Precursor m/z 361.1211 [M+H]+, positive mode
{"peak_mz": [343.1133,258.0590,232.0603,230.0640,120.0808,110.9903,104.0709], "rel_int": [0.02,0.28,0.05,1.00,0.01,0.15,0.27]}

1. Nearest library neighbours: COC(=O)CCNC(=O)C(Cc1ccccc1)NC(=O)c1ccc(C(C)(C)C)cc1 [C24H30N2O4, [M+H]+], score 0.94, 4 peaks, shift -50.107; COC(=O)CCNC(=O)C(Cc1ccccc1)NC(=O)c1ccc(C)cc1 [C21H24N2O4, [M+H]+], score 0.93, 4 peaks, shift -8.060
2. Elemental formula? C18H20N2O4S
3. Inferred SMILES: CC(CC(=O)O)NC(=O)C(Cc1ccccc1)NC(=O)c1cccs1
4. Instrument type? Bruker timsTOF Pro 2
5. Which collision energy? 20 eV
6. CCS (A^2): 183.5
